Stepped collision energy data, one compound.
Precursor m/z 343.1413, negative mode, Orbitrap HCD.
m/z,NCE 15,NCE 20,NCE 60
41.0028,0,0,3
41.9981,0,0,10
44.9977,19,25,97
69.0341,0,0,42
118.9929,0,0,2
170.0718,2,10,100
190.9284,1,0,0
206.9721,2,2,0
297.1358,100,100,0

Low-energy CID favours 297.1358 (C16H17N4O2-), whereas high-energy CID favours 170.0718 (C10H8N3-).
What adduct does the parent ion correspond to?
[M+HCOO]-
Which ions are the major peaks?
297.1358 C16H17N4O2-; 170.0718 C10H8N3-; 69.0341 C4H5O-
Top-ranked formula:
C16H18N4O2
Inferred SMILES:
O=C(N)C1(O)CCN(c2ccnc(-c3ccccc3)n2)CC1
So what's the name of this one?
4-hydroxy-1-(2-phenylpyrimidin-4-yl)piperidine-4-carboxamide
